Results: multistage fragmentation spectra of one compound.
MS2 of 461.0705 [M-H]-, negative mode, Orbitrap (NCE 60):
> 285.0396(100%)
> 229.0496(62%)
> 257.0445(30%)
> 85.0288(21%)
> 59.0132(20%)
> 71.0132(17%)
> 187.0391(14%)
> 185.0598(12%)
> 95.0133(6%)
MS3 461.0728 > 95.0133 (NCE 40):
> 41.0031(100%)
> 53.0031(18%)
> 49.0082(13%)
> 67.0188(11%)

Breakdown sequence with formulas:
C21H17O12- -(C16H14O10)-> C5H3O2-
Question: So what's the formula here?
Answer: C21H18O12
Question: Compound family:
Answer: Flavonoids
Question: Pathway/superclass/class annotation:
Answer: Shikimates and Phenylpropanoids / Flavonoids / Flavonols
Question: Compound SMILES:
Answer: O=C(O)C1OC(Oc2c(-c3ccc(O)cc3)oc3cc(O)cc(O)c3c2=O)C(O)C(O)C1O
Question: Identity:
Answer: Kaempferol 3-O-glucuronide
Question: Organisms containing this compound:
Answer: Centella asiatica, Phaseolus vulgaris, Foeniculum vulgare, Centella erecta, among others
